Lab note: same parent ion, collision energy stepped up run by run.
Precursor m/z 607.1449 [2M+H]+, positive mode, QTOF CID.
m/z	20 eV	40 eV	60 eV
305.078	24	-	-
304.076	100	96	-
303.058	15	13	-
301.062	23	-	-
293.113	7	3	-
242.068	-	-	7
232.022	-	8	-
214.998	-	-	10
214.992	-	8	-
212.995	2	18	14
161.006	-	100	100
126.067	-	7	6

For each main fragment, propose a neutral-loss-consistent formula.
161.006 C9H5OS+
What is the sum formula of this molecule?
C14H13N3O3S
Assigned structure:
O=C(NCCN1C(=O)CNC1=O)c1csc2ccccc12
